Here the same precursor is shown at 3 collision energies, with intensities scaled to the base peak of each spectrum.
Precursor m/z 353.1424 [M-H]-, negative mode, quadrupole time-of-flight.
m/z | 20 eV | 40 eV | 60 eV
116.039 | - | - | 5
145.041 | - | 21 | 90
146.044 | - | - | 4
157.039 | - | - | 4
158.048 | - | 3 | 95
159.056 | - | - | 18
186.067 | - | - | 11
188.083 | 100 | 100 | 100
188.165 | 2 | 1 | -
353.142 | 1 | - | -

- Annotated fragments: 188.083 C10H10N3O-; 186.067 C10H8N3O-; 158.048 C9H6N2O-; 145.041 C8H5N2O-
- Based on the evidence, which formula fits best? C19H19FN4O2
- Output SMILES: CN(Cc1nc2ccccc2c(=O)[nH]1)C(=O)NCCc1ccccc1F
